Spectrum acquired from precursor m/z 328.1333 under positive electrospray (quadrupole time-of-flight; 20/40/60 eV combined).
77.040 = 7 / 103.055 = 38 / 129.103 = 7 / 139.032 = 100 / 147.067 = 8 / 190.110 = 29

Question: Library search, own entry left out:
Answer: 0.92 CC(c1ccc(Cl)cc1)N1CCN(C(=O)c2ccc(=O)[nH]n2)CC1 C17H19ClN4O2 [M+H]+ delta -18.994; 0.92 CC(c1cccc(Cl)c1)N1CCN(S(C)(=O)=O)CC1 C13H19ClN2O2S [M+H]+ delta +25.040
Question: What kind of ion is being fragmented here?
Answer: [M+H]+
Question: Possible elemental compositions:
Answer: C17H18ClN5 (+2.9 ppm), C20H16F3N (+7.8 ppm), C11H17N7O5 (-9.5 ppm); 49 CHNOPSFCl formulas within 10 ppm
Question: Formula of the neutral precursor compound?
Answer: C17H18ClN5
Question: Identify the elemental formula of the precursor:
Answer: C17H19ClN5+
Question: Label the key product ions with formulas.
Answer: 147.067 C7H7N4+, 139.032 C8H8Cl+, 103.055 C8H7+, 77.040 C6H5+
Question: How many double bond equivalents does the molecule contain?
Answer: 11
Question: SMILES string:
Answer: CC(c1ccc(Cl)cc1)N1CCN(c2nccnc2C#N)CC1
